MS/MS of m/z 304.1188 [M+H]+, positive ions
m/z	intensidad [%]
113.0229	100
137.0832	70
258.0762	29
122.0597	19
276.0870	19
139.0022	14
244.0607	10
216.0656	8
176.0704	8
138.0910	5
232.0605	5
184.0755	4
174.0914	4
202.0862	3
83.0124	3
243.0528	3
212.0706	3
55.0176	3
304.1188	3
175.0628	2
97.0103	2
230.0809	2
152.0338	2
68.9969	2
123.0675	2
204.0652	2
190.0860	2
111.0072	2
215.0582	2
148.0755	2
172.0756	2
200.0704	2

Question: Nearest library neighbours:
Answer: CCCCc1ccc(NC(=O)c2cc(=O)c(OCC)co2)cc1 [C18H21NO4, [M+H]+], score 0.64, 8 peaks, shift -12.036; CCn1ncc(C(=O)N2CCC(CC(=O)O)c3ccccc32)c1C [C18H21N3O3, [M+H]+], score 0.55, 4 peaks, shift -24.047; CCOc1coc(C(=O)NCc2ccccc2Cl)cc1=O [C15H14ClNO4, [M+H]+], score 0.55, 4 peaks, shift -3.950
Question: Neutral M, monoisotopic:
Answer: 303.1107
Question: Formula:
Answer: C16H17NO5
Question: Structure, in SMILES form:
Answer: CCOc1coc(C(=O)Nc2cc(C)ccc2OC)cc1=O
Question: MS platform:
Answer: Orbitrap ID-X
Question: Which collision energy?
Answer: NCE 45%
